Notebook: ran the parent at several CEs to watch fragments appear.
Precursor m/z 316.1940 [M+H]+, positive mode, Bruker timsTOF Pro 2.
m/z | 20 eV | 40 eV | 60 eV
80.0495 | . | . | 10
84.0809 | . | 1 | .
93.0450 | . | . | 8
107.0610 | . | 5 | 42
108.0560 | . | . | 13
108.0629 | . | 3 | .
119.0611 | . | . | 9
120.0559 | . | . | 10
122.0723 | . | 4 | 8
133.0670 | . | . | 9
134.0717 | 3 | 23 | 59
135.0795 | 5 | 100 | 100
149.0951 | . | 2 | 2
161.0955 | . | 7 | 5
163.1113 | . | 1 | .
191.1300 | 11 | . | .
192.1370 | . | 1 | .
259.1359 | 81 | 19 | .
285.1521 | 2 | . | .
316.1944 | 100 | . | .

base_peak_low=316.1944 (C17H23FN5+); base_peak_high=135.0795 (C7H9N3+)
- Determine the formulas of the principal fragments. 259.1359 C14H16FN4+, 191.1300 C10H15N4+, 135.0795 C7H9N3+, 134.0717 C7H8N3+, 120.0559 C6H6N3+, 108.0560 C5H6N3+, 80.0495 C5H6N+
- Neutral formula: C17H22FN5
- 2D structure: Cc1ccc(F)c(NCc2cnc(N3CCN(C)CC3)nc2)c1
